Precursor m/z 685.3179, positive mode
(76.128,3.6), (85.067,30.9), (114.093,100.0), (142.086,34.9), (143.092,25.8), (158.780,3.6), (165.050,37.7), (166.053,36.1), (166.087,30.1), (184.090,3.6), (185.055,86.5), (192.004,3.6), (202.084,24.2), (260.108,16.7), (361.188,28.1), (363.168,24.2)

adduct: [2M+H]+
formula: C17H21F3N2O2
groups: amide, benzene ring, trifluoromethyl
smiles: CCC(C)C(=O)NCC(=O)NC1CC1c1ccccc1C(F)(F)F
instrument: Bruker timsTOF Pro 2
collision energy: 60 eV
ccs: 248.2
